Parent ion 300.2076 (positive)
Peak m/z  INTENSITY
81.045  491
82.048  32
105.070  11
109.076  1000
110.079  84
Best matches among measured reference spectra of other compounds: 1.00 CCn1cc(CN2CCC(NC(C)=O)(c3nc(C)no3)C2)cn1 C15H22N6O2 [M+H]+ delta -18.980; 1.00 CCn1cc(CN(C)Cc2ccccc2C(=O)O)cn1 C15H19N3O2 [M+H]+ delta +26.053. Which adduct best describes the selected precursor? [M+H]+. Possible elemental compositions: C10H27ClFN7 (+0.9 ppm), C18H25N3O (+1.9 ppm), C15H26FN3O2 (-1.9 ppm), C8H23F2N9O (+3.2 ppm), C11H22FN9 (+7.0 ppm); 11 CHNOPSFCl formulas within 10 ppm. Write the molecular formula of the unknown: C18H25N3O. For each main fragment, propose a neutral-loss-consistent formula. 109.076 C6H9N2+, 81.045 C4H5N2+. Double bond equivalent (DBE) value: 8. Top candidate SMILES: CCn1cc(CNC2CCCOC2c2ccc(C)cc2)cn1. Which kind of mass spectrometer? Bruker timsTOF Pro 2. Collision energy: 40 eV. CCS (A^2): 174.2.
